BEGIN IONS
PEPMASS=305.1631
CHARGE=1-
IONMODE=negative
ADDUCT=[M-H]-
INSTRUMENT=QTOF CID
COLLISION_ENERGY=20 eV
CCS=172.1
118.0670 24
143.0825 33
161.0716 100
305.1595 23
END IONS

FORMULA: C15H22N4O3
GROUPS: urea; benzene ring
SMILES: CC(NC(=O)NCC1CCCO1)c1ccc(NC(N)=O)cc1
